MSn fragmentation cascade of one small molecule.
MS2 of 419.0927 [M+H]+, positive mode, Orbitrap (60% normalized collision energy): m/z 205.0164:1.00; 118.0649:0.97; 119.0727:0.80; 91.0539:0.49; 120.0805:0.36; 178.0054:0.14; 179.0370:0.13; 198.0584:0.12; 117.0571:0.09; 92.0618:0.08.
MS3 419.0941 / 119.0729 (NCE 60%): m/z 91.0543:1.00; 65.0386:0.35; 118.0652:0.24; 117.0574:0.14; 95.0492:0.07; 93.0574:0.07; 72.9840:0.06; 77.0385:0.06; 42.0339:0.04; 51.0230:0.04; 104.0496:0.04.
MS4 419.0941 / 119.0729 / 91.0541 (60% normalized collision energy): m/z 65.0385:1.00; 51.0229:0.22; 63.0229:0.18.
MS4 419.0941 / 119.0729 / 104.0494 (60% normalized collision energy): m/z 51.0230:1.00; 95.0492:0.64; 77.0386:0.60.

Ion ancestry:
C19H20ClN4O3S+, minus C11H11ClN3O3S gives C8H9N+, minus CH2N gives C7H7+
C19H20ClN4O3S+, minus C11H11ClN3O3S gives C8H9N+, minus CH3 gives C7H6N+
FORMULA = C19H19ClN4O3S
SMILES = CC(NC(=O)c1cn[nH]c1-c1ccc(Cl)cc1)c1cccc(NS(C)(=O)=O)c1
